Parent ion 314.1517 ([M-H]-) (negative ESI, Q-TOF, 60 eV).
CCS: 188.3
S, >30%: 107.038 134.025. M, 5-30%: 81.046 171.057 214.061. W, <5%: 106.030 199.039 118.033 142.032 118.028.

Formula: C17H21N3O3
Smiles: CCC(CC)C(=O)Oc1ccc(NC(=O)c2cnn(C)c2)cc1
